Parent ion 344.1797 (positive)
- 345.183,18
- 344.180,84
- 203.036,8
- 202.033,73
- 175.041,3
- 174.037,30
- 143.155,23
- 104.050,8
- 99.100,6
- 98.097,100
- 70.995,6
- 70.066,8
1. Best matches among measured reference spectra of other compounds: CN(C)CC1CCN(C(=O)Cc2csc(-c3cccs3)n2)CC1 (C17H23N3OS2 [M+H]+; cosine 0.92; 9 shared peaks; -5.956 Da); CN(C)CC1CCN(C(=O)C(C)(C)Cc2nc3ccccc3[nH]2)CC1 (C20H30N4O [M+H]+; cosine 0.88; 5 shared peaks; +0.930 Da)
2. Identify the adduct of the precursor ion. [M+H]+
3. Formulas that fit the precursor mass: C19H25N3OS (+1.7 ppm), C16H23F6N (-3.0 ppm), C16H29N3OS2 (-8.1 ppm), C12H26FN3O7 (-8.9 ppm); 41 CHNOPSFCl formulas within 10 ppm
4. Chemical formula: C19H25N3OS
5. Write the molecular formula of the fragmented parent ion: C19H26N3OS+
6. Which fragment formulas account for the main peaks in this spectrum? 202.033 C11H8NOS+, 174.037 C10H8NS+, 143.155 C8H19N2+, 98.097 C6H12N+, 70.066 C4H8N+
7. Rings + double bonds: 9
8. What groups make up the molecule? amide; tertiary amine; benzene ring; piperidine; thiazole
9. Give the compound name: N-ethyl-N-(1-methylpiperidin-4-yl)-2-(2-phenyl-1,3-thiazol-4-yl)acetamide
10. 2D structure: CCN(C(=O)Cc1csc(-c2ccccc2)n1)C1CCN(C)CC1
11. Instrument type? Bruker timsTOF Pro 2
12. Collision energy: 20/40/60 eV combined
13. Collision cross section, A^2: 181.8
